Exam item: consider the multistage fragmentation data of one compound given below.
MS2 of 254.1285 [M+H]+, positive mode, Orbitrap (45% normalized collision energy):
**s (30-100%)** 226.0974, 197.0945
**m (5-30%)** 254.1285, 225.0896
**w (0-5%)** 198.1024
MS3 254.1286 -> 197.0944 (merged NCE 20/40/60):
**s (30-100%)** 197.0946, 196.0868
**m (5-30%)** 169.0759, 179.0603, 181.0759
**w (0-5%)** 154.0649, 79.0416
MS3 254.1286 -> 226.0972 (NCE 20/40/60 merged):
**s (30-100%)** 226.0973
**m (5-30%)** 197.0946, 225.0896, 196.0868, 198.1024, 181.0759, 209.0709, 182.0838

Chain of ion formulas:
C15H16N3O+ -(C3H5O)-> C12H11N3+
C15H16N3O+ -(C2H4)-> C13H12N3O+
{"formula": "C15H15N3O", "smiles": "CCOc1ccc2nc3cc(N)ccc3c(N)c2c1", "name": "Ethacridine"}
